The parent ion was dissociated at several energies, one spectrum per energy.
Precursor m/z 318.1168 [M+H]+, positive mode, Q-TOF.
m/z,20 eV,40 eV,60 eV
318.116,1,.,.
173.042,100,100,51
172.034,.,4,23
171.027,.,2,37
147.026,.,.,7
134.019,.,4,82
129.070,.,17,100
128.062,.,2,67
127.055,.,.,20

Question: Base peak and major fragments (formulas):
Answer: 173.042 C11H9S+; 172.034 C11H8S+; 171.027 C11H7S+
Question: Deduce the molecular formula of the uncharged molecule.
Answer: C17H19NO3S
Question: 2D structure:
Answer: COC(=O)C1CC(O)CN1Cc1cc(-c2ccccc2)cs1
